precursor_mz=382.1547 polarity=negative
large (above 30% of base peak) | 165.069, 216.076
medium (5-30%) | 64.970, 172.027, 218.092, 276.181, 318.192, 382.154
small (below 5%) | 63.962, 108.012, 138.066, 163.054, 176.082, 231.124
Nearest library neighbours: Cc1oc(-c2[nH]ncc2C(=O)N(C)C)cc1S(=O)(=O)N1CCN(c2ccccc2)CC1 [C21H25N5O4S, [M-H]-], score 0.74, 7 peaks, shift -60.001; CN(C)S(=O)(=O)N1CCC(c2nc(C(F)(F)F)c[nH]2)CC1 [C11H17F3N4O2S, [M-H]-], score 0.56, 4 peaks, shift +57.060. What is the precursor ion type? [M-H]-. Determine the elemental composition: C16H25N5O4S. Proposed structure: Cc1oc(-c2[nH]ncc2C(=O)N(C)C)cc1S(=O)(=O)NCCCN(C)C. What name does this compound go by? 5-(4-{[3-(DIMETHYLAMINO)PROPYL]SULFAMOYL}-5-METHYLFURAN-2-YL)-N,N-DIMETHYL-1H-PYRAZOLE-4-CARBOXAMIDE. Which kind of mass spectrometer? Orbitrap ID-X. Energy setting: 30% (normalized).
